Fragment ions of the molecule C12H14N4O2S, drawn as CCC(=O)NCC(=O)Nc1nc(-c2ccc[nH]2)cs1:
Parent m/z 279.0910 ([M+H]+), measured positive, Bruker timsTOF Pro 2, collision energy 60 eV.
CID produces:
mz = { 80.0498, 124.0222, 166.0442, 139.0332, 122.0064, 112.0225, 97.0107, 133.0641, 98.0066, 91.0417, 178.0440, 107.0608, 105.0454, 92.0499, 93.0449, 95.0606 };
rel_int = { 100, 56, 34, 31, 28, 25, 17, 9, 9, 8, 8, 8, 7, 6, 6, 5 };
label = ["C5H6N+", "", "C7H8N3S+", "", "", "", "", "", "", "", "C8H8N3S+", "", "", "", "C5H5N2+", "C5H7N2+"]
Ion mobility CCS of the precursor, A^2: 163.4
